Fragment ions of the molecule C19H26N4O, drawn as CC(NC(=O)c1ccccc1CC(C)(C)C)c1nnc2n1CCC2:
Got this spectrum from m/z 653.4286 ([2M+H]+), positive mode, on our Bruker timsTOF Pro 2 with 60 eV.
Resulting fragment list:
110.0719 5 C5H8N3+
136.0875 10 C7H10N3+
142.0783 3 C11H10+
157.1018 19 C12H13+
175.1128 100 C12H15O+
327.2190 97 C19H27N4O+
